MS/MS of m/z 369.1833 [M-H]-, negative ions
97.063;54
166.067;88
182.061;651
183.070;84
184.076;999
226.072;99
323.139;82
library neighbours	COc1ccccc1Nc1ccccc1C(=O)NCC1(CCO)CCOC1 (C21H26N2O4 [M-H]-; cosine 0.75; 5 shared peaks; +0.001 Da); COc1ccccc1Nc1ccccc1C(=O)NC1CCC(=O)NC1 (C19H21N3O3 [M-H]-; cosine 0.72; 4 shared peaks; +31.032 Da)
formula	C21H26N2O4
name	N-[(4-methoxyoxan-4-yl)methyl]-2-[(2-methoxyphenyl)amino]benzamide
smiles	c1cccc(Nc2ccccc2C(=O)NCC2(OC)CCOCC2)c1OC
instrument	Bruker timsTOF Pro 2
collision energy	60 eV
ccs	200.5
